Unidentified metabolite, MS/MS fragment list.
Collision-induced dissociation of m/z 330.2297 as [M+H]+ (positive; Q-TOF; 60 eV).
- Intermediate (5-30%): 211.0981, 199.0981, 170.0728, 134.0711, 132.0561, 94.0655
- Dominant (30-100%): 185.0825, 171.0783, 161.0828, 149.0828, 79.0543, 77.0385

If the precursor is [M+H]+, then M = 330.2297 - 1.0073 = 329.2224 Da.
Against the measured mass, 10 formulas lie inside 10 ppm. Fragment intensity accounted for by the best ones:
C15H28FN5O2 -0.8 ppm, 32%
C16H32N3O2P -2.4 ppm, 82%
C18H27N5O +2.6 ppm, 96%
C17H32ClN3O -2.9 ppm, 64%
C17H31NO5 +6.7 ppm, 59%
Formula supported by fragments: C18H27N5O, +2.6 ppm, RDBE 8.
Given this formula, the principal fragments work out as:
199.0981 C11H11N4+, loss of C7H17NO
185.0825 C10H9N4+, loss of C8H19NO
170.0728 C10H8N3+, loss of C8H20N2O
161.0828 C8H9N4+, loss of C10H19NO
149.0828 C7H9N4+, loss of C11H19NO
134.0711 C7H8N3+, loss of C11H20N2O
132.0561 C7H6N3+, loss of C11H22N2O
94.0655 C6H8N+, loss of C12H20N4O
79.0543 C6H7+, loss of C12H21N5O
Which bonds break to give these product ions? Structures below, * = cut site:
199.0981 *CCN(CC*)c1nnc(C)c(C)c1C#N
149.0828 *N(*)c1nnc(C)c(C)c1C#N
134.0711 *c1nnc(C)c(C)c1C#N
132.0561 *c1nnc(C)c(C)c1C#N
Result: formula C18H27N5O, SMILES Cc1nnc(N2CCC(O)(CN3CCCCC3)CC2)c(C#N)c1C
